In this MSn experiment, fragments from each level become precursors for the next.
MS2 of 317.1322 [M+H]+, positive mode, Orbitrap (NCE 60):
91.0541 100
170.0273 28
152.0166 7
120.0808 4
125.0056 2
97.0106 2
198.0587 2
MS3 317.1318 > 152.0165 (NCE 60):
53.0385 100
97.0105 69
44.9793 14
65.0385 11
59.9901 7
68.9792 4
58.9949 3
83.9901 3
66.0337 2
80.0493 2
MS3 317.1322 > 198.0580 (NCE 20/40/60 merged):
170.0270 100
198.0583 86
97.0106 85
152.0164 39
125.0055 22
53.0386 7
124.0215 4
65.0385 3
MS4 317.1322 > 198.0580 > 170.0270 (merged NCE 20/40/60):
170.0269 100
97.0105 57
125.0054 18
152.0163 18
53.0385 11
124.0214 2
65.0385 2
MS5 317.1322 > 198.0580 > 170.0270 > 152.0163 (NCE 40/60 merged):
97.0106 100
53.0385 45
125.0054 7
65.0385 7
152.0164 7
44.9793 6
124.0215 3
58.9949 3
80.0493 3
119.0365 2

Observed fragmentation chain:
C17H21N2O2S+ -(C10H15NO)-> C7H6NOS+
C17H21N2O2S+ -(C8H9N)-> C9H12NO2S+ -(C2H4)-> C7H8NO2S+ -(H2O)-> C7H6NOS+
Composition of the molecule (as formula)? C17H20N2O2S. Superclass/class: Organoheterocyclic compounds / Thienopyridines. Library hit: Tinoridine. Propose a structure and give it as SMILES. c1cccc(CN2CCc3c(sc(N)c3C(=O)OCC)C2)c1.
